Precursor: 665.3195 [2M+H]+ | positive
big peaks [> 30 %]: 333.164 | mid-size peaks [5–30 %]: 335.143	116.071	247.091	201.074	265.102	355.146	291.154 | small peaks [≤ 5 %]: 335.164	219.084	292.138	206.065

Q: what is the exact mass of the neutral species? 332.1558
From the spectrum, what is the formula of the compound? C18H24N2O2S
What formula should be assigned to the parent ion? C36H49N4O4S2+
Assigned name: N-(1-acetylazetidin-3-yl)-2-(cyclopentylsulfanyl)-5-methylbenzamide
Structure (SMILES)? C1(NC(=O)c2cc(C)ccc2SC2CCCC2)CN(C(C)=O)C1
Which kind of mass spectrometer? Bruker timsTOF Pro 2
Which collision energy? 40 eV
CCS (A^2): 253.7
